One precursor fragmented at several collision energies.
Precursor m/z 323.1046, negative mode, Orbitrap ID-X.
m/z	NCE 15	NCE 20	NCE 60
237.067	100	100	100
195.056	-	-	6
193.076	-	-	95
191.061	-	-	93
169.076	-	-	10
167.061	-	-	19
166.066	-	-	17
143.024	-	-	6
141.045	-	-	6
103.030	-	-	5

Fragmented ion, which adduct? [M-H]-. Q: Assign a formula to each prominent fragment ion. 237.067 C14H9N2O2-; 193.076 C13H9N2-; 191.061 C13H7N2-; 167.061 C11H7N2-; 166.066 C12H8N-. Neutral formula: C18H16N2O4. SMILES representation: CC(C)(Oc1cc2c(cc1-c1cncc(C#N)c1)CCO2)C(=O)O. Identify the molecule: 2-{[5-(5-cyanopyridin-3-yl)-2,3-dihydro-1-benzofuran-6-yl]oxy}-2-methylpropanoic acid.
